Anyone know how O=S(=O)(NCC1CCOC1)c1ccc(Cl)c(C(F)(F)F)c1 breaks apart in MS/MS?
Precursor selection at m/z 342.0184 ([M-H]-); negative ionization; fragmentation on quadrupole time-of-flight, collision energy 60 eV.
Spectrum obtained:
63.962|59[O2S-]  64.971|79[HO2S-]  91.981|27[CH2NO2S-]  116.995|44  132.989|67  144.018|80  159.007|145  159.990|111  161.975|69  165.980|53  178.989|1000[C7H3ClF3-]  189.970|42  193.999|429  194.983|189  197.953|28[C6H2ClF3S-]  242.949|47
Ion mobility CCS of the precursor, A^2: 169.7
